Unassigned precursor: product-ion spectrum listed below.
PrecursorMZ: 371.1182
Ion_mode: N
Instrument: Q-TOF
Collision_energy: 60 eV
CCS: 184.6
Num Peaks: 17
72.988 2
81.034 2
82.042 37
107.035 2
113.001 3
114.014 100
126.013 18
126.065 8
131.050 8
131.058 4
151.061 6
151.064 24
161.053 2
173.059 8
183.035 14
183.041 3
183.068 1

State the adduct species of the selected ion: [M-H]-. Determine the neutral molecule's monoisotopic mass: 372.1256. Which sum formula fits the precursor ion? C18H19N4O3S-. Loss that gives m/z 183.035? C12H12O2. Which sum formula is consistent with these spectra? C18H20N4O3S. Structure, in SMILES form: Cc1ccc2c(CSc3nnc(C)n3CC(=O)N(C)C)cc(=O)oc2c1. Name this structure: N,N-dimethyl-2-(3-methyl-5-{[(7-methyl-2-oxo-2H-chromen-4-yl)methyl]sulfanyl}-4H-1,2,4-triazol-4-yl)acetamide.
